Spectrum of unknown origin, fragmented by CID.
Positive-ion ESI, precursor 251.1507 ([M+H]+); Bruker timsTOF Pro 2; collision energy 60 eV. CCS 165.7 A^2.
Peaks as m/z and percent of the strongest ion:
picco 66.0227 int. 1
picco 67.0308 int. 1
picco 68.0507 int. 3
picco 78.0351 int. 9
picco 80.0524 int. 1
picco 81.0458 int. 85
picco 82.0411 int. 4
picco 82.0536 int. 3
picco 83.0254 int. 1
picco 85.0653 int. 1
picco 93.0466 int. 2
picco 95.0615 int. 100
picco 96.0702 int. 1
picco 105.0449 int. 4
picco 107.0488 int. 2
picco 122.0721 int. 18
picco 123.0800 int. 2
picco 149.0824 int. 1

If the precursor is [M+H]+, then M = 251.1507 - 1.0073 = 250.1434 Da.
My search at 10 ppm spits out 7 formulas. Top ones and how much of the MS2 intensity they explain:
C12H18N4O2 +1.8 ppm, 99%
C9H19FN4O3 -2.8 ppm, 96%
C10H23N2O3P -4.8 ppm, 92%
C11H23ClN2O2 -5.5 ppm, 9%
Record: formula C12H18N4O2; mass accuracy +1.8 ppm; RDBE 6; chosen by fragment support.
Major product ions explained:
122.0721 C6H8N3+, loss of C6H11NO2
105.0449 C6H5N2+, loss of C6H14N2O2
95.0615 C5H7N2+, loss of C7H12N2O2
78.0351 C5H4N+, loss of C7H15N3O2
Each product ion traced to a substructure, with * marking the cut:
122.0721 *c1cc(C)nc(NC)n1
95.0615 *c1cc(C)nc(*)n1
The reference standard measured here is 6-methyl-2-(methylamino)-N-(3-methyloxolan-3-yl)pyrimidine-4-carboxamide, C12H18N4O2, CNc1nc(C)cc(C(=O)NC2(C)CCOC2)n1.
